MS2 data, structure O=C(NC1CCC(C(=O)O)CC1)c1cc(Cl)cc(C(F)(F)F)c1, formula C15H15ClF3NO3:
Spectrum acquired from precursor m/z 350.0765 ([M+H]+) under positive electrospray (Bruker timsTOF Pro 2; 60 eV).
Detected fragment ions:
**low (up to 5%)** 79.0554, 144.0189
**mid (5 to 30%)** 81.0709, 206.9846
**high (over 30%)** 178.9876
